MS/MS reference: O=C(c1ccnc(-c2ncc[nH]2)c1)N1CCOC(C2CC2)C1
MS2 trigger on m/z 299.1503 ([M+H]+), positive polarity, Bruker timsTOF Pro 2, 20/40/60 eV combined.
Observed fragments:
strong (>30%): 299.152 144.056
medium (5-30%): 117.045 190.062 172.053
weak (<5%): 200.119 146.071
